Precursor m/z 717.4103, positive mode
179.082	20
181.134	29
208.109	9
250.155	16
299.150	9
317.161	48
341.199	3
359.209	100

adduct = [2M+H]+
neutral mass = 358.2005
formula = C19H26N4O3
smiles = CC(C)N(Cc1cc(C2CC2)on1)C(=O)c1n[nH]c2c1CC(C)OC2C
instrument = Bruker timsTOF Pro 2
collision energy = 40 eV
ccs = 274.2
